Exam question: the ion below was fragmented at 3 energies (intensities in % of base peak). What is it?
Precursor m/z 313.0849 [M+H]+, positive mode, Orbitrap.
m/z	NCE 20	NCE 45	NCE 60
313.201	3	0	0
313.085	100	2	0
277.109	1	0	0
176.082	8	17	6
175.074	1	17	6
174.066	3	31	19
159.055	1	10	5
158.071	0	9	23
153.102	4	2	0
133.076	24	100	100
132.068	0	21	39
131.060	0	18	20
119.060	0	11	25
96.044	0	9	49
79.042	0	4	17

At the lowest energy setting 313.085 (C16H14ClN4O+) is the base peak; at the highest, 133.076 (C8H9N2+) is.
FRAGMENTS	176.082 C9H10N3O+; 174.066 C9H8N3O+; 158.071 C9H8N3+; 133.076 C8H9N2+; 132.068 C8H8N2+; 131.060 C8H7N2+; 119.060 C7H7N2+
FORMULA	C16H13ClN4O
SMILES	c1cccc(Cl)c1C=NNC(=O)c1c(C)nc2ccccn12
NAME	N'-(2-chlorobenzylidene)-2-methylimidazo[1,2-a]pyridine-3-carbohydrazide
